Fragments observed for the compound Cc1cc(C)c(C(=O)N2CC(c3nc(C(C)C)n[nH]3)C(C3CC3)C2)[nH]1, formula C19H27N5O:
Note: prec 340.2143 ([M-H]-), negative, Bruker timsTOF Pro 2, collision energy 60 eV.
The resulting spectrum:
<5%	163.1115
5-30%	160.0882 161.0958 174.1037 136.0885 203.1310
>30%	176.1192 219.1613
CCS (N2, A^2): 199.4
